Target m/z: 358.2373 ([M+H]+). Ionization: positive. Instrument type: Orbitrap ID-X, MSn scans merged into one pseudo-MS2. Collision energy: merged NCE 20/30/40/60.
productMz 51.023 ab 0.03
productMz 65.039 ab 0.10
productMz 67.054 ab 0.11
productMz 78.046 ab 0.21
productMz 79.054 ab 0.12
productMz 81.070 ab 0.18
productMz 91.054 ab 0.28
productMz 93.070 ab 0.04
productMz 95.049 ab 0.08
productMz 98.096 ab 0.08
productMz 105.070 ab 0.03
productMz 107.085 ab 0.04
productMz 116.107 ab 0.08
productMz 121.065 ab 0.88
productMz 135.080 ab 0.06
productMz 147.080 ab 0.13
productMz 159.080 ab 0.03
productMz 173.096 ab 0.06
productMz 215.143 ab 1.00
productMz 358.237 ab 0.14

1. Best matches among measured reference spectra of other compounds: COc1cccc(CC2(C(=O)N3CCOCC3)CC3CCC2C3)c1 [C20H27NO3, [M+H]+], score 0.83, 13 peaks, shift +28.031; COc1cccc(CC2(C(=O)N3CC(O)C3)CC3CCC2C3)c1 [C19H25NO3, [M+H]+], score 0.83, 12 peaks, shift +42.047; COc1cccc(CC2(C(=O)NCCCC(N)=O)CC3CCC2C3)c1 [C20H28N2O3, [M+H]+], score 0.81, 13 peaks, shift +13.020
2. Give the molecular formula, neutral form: C22H31NO3
3. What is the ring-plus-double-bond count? 8
4. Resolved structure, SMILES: COc1cccc(CC2(C(=O)NC3CCCCC3O)CC3CCC2C3)c1
